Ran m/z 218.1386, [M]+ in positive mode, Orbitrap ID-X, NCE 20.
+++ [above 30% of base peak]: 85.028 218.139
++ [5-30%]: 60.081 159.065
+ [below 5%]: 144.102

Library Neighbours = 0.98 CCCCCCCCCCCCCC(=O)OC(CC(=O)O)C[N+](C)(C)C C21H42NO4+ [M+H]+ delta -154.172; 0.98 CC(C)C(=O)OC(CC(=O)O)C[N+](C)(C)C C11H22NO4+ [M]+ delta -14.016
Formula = C10H20NO4+
Fragments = 159.065 C7H11O4+; 85.028 C4H5O2+; 60.081 C3H10N+
Diagnostic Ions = 85.028 = acylcarnitine marker; 60.081 = protonated trimethylamine
Np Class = Fatty acids / Fatty esters / Fatty acyl carnitines
Smiles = CCC(=O)OC(CC(=O)O)C[N+](C)(C)C
Name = Propionyl-L-Carnitine
Main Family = Hominidae
